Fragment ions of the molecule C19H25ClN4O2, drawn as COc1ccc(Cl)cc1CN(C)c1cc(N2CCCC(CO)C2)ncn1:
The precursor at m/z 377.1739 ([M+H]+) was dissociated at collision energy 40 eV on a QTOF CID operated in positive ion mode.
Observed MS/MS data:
strong (>30%): 125.016 [C7H6Cl+] 155.026 [C8H8ClO+] 377.174 [C19H26ClN4O2+]
medium (5-30%): 91.055 [C7H7+] 127.031 [C7H8Cl+] 191.129 [C10H15N4+] 221.140 [C11H17N4O+] 347.127 [C17H20ClN4O2+]
weak (<5%): 89.039 [C7H5+] 153.022 203.129 [C11H15N4+] 235.155 [C12H19N4O+] 305.116 [C15H18ClN4O+] 359.164 [C19H24ClN4O+]
CCS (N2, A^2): 192.7
